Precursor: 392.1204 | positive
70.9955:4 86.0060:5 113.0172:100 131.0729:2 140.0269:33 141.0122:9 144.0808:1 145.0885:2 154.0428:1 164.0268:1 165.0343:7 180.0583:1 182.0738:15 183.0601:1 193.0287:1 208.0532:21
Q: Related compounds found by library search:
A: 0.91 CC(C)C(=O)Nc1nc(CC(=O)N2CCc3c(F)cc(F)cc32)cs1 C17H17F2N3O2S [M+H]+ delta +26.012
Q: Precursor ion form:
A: [M+H]+
Q: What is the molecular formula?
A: C19H22ClN3O2S
Q: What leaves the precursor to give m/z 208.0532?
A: C10H13ClO
Q: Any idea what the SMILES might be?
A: CC(C)C(=O)Nc1nc(CC(=O)N2CC(C)(C)c3c(Cl)cccc32)cs1
Q: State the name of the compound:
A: N-{4-[2-(4-chloro-3,3-dimethyl-2,3-dihydro-1H-indol-1-yl)-2-oxoethyl]-1,3-thiazol-2-yl}-2-methylpropanamide
Q: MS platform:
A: Bruker timsTOF Pro 2
Q: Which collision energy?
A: 60 eV
Q: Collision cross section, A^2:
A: 200.5
